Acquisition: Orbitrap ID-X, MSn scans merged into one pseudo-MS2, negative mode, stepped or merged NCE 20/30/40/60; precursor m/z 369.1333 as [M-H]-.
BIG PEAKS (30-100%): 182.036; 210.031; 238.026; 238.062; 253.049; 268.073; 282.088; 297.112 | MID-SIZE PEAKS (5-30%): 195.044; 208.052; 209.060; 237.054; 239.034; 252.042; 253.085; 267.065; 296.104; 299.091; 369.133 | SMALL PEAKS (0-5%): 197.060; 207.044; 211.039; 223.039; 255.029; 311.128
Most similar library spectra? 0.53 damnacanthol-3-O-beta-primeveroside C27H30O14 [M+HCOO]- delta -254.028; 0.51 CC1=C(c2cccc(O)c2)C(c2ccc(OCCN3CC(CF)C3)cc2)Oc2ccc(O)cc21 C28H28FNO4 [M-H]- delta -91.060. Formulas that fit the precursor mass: C13H26N2O8S (-1.1 ppm), C15H31O4PS2 (+1.2 ppm), C17H26F4S2 (-1.7 ppm), C21H22O6 (-2.9 ppm); 49 CHNOPSFCl formulas within 5 ppm. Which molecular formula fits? C21H22O6. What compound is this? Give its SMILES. CCOc1cc2c(C(=O)O)cc3ccc(OC)c(OCC)c3c2cc1OC.
